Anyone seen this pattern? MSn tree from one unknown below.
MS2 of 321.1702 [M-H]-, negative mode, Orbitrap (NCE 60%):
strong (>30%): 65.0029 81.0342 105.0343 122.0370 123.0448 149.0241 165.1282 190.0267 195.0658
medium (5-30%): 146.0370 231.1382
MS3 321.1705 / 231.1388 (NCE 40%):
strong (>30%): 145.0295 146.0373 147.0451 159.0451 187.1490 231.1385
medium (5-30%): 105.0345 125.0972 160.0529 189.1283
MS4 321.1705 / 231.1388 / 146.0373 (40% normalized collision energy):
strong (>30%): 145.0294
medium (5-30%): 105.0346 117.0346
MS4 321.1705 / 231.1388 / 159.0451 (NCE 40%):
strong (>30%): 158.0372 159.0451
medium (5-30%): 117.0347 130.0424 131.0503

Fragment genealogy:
C18H25O5-, minus C3H6O3 gives C15H19O2-, minus C6H13 gives C9H6O2-
C18H25O5-, minus C3H6O3 gives C15H19O2-, minus C5H12 gives C10H7O2-
Which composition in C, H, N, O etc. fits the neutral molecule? C18H26O5
Which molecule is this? Cytosporone b
Assigned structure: CCCCCCCC(=O)c1c(O)cc(O)cc1CC(=O)OCC
